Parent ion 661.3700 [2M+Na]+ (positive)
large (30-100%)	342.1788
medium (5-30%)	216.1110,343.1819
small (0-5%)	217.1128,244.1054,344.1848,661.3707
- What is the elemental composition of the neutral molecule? C17H25N3O3
- What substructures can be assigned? amide, alcohol, piperidine
- What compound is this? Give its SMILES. C1CCN(C(=O)C2(O)CCCCC2)CC1c1noc(C2CC2)n1
- MS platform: Bruker timsTOF Pro 2
- Which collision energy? stepped 20/40/60 eV
- CCS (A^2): 255.8
